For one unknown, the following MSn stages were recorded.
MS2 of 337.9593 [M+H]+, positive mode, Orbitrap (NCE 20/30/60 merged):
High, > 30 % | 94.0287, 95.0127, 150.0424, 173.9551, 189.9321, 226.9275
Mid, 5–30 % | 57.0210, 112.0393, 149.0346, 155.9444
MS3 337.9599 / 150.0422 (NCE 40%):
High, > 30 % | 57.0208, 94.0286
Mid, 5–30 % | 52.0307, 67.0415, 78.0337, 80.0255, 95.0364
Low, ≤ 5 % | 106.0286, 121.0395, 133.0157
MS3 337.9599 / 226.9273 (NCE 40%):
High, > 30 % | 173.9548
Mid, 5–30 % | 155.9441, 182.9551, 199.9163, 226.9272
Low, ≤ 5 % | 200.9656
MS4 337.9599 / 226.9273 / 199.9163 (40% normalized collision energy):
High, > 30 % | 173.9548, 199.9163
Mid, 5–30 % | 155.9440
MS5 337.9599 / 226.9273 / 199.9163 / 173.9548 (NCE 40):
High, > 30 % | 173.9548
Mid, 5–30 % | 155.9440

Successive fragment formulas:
C12H9BrN3O2S+, minus C5H3BrNS gives C7H6N2O2+
formula	C12H8BrN3O2S
smiles	Brc1ccc(SCc2noc(-c3ccco3)n2)nc1
